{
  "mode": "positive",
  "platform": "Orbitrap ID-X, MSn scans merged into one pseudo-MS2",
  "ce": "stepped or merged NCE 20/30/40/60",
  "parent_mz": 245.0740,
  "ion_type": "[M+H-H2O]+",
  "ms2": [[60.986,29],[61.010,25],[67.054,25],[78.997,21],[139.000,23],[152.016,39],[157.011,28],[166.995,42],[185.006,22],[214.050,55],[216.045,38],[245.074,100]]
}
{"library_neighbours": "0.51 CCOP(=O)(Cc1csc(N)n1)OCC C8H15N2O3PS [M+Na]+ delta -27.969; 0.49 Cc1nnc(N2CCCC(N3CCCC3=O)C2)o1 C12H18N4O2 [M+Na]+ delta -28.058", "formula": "C13H14N2O2S", "fragments": "67.054 C5H7+", "smiles": "N1(c2nc3ccccc3s2)CCCC(C(=O)O)C1"}
